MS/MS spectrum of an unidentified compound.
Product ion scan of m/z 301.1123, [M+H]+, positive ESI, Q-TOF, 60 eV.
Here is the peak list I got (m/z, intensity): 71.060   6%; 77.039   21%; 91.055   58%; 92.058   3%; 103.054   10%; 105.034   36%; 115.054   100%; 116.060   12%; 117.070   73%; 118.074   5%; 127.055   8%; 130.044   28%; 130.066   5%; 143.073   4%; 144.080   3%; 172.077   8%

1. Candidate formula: C15H16N4OS
2. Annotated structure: [nH]1c(CC)nnc1SC(C)c1ncc(-c2ccccc2)o1
3. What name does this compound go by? 3-ethyl-5-{[1-(5-phenyl-1,3-oxazol-2-yl)ethyl]sulfanyl}-4H-1,2,4-triazole
